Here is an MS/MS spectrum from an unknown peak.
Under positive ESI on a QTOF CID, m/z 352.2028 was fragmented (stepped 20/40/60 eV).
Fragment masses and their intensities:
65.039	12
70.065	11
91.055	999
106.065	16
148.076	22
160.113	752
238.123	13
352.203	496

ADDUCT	[M+H]+
FORMULA	C21H25N3O2
SMILES	CC(=O)Nc1cccc(CNC(=O)C2CCCN2Cc2ccccc2)c1
